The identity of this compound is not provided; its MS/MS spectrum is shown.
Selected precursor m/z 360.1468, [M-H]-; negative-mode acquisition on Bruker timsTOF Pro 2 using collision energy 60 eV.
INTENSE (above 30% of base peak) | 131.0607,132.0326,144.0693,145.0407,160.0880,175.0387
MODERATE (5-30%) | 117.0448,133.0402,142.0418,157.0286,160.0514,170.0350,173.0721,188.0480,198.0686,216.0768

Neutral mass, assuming [M-H]-: 360.1468 + 1.0073 = 361.1541 Da.
There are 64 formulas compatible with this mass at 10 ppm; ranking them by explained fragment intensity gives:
C20H19N5O2 +0.6 ppm, 100%
C15H22F3N5S -2.0 ppm, 100%
C17H20FN5O3 -2.6 ppm, 100%
C18H24N3O3P -4.0 ppm, 100%
Candidate C20H19N5O2 preferred (+0.6 ppm, RDBE 14); candidates such as C15H22F3N5S achieve the same coverage only with more heteroatom kinds.
Major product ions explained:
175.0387 C8H5N3O2-, loss of C12H13N2
160.0880 C9H10N3-, loss of C11H8N2O2
145.0407 C8H5N2O-, loss of C12H13N3O
144.0693 C9H8N2-, loss of C11H10N3O2
142.0418 C8H4N3-, loss of C12H14N2O2
131.0607 C8H7N2-, loss of C12H11N3O2
117.0448 C7H5N2-, loss of C13H13N3O2
Which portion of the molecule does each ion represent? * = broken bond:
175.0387 *NC(=O)c1ccc2c(c1)[nH]c(=O)n2*
160.0880 *NCc1nc2cc(C)ccc2[nH]1
144.0693 *Cc1nc2cc(C)ccc2[nH]1
142.0418 *NCc1nc2cc(*)ccc2[nH]1
The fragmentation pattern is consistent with Cc1ccc2[nH]c(CNC(=O)c3ccc4c(c3)[nH]c(=O)n4C3CC3)nc2c1, formula C20H19N5O2.
